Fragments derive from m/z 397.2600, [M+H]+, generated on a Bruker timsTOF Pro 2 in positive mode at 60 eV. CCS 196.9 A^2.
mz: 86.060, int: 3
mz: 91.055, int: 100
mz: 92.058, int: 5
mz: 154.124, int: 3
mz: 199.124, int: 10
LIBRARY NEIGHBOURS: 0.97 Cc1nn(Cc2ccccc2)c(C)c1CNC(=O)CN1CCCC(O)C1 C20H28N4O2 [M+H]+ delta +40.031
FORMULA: C23H32N4O2
DIAGNOSTIC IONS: 91.055 = benzyl/tropylium
SMILES: Cc1nn(Cc2ccccc2)c(C)c1CNC(=O)C1COCCN1C1CCCC1
NAME: N-[(1-benzyl-3,5-dimethyl-1H-pyrazol-4-yl)methyl]-4-cyclopentylmorpholine-3-carboxamide
